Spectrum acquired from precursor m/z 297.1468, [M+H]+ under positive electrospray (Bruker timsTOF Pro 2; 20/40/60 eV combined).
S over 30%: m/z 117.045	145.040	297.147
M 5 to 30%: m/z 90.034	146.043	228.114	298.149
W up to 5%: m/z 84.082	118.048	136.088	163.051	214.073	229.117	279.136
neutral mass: 296.1386
fragments: 228.114 C13H14N3O+, 145.040 C8H5N2O+, 117.045 C7H5N2+
diagnostic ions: 84.082 = tetrahydropyridinium (piperidine type)
formula: C15H16N6O
rdbe: 11
name: 1-{imidazo[1,2-a]pyridine-2-carbonyl}-2-(1H-1,2,4-triazol-3-yl)piperidine
smiles: O=C(c1cn2ccccc2n1)N1CCCCC1c1nc[nH]n1
